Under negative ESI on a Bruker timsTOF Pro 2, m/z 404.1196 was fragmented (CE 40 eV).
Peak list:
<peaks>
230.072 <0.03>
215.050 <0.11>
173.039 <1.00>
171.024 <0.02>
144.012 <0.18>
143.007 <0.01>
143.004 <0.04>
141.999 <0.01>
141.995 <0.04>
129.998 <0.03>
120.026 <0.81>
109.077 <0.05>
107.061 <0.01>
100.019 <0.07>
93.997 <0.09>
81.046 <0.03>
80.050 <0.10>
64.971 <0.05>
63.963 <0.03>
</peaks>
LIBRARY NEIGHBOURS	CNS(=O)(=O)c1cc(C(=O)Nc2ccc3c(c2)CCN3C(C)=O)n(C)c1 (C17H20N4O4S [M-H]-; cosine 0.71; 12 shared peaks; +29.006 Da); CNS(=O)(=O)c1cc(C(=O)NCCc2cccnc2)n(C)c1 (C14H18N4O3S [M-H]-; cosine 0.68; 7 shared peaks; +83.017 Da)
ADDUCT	[M-H]-
FORMULA	C18H20FN5O3S
FRAGMENTS	173.039 C6H9N2O2S-, 144.012 C5H6NO2S-, 120.026 C7H3FN-
SMILES	CNS(=O)(=O)c1cc(C(=O)NC(c2cccc(F)c2)c2nccn2C)n(C)c1
NAME	N-[(3-fluorophenyl)(1-methyl-1H-imidazol-2-yl)methyl]-1-methyl-4-(methylsulfamoyl)-1H-pyrrole-2-carboxamide
